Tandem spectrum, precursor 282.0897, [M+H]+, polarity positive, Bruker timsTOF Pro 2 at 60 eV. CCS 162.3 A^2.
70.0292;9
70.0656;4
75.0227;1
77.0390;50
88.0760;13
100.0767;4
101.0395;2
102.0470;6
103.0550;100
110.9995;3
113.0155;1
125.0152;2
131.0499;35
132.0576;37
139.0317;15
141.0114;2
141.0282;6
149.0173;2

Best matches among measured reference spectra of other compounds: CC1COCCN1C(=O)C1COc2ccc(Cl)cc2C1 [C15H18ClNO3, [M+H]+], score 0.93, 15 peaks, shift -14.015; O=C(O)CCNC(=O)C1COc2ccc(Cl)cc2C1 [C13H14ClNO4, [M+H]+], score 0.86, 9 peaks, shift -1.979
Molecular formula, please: C14H16ClNO3
What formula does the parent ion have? C14H17ClNO3+
SMILES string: O=C(C1COc2ccc(Cl)cc2C1)N1CCOCC1
